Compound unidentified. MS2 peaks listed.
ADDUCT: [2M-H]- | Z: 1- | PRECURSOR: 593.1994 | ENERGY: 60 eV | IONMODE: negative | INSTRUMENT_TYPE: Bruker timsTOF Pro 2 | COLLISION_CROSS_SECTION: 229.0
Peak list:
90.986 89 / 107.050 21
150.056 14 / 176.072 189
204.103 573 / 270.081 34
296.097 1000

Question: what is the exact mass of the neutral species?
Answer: 297.1035
Question: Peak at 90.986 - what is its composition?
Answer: C2H3O2S-
Question: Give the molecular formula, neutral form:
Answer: C14H19NO4S
Question: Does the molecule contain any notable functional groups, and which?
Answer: amide; sulfone; phenol; benzene ring
Question: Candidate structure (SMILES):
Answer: Cc1ccc(C(=O)N2CCS(=O)(=O)C(C)(C)C2)cc1O
